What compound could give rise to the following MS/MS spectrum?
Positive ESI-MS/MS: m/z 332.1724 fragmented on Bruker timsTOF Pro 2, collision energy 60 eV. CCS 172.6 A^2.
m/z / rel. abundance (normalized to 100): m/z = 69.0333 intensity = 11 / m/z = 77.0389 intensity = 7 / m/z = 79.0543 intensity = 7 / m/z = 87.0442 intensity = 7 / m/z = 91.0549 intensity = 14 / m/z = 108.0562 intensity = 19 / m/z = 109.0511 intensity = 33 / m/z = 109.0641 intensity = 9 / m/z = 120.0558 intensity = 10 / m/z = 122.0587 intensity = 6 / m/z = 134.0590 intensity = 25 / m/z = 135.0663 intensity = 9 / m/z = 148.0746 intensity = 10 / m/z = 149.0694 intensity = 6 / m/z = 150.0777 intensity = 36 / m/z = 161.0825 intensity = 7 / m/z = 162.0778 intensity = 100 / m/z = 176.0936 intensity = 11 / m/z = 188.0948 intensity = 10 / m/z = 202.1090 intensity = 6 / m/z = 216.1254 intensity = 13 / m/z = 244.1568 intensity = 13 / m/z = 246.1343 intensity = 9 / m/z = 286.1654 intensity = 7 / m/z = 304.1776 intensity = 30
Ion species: [M+H]+. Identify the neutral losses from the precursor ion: CO (carbon monoxide) to 304.1776. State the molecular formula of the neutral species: C16H21N5O3. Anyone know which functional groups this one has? carboxylic acid, piperidine, pyrimidine. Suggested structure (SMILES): Cc1cc(N2CCC(C3CCC(C(=O)O)O3)CC2)n2ncnc2n1.
